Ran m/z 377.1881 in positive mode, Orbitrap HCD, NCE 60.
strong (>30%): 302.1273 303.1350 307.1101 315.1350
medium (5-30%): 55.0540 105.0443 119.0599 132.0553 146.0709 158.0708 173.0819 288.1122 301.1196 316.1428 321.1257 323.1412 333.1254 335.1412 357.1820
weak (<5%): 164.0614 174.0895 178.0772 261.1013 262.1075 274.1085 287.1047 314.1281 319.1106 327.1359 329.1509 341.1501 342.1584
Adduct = [M+H]+
Neutral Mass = 376.1812
Candidate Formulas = C13H31ClFN4O3P (+0.5 ppm), C21H21FN6 (-0.9 ppm), C17H32ClF3OS (-1.7 ppm); 41 CHNOPSFCl formulas within 5 ppm
Formula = C21H21FN6
Precursor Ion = C21H22FN6+
Fragments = 315.1350 C18H15N6+; 307.1101 C16H12FN6+; 303.1350 C17H15N6+; 302.1273 C17H14N6+; 55.0540 C4H7+
Smiles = Cc1c(F)c(Nc2ccc(-c3cn(C)cn3)cn2)cc2c1ncn2CC1CC1
